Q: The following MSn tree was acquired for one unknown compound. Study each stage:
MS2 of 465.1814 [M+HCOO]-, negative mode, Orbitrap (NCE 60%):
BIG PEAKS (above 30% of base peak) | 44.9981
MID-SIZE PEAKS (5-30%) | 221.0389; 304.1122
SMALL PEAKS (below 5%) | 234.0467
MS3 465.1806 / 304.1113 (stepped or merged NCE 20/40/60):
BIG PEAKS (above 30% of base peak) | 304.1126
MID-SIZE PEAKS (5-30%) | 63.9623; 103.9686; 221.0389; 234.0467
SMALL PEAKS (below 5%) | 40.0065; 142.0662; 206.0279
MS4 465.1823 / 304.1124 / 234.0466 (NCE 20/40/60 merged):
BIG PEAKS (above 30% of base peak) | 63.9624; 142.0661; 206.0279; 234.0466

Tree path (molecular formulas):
C21H29N4O6S-, minus C6H11NO4 gives C15H18N3O2S-, minus C4H8N gives C11H10N2O2S-
1. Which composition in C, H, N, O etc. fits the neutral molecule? C20H28N4O4S
2. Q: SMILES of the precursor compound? COCCCNC(=O)NC1CCN(C2=NS(=O)(=O)C(c3ccccc3)=C2C)CC1
3. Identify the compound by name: 1-(3-METHOXYPROPYL)-3-[1-(4-METHYL-1,1-DIOXIDO-5-PHENYL-3-ISOTHIAZOLYL)-4-PIPERIDINYL]UREA
